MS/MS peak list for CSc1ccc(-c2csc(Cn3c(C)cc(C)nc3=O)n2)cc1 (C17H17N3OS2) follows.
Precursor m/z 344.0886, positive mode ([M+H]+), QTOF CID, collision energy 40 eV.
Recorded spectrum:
High, 30-100%: 180.0066
Mid, 5-30%: 164.9832	173.0298 [C10H7NS+]	182.0030	220.0252 [C11H10NS2+]
Low, 0-5%: 172.0224 [C10H6NS+]	178.9986	205.0016 [C10H7NS2+]
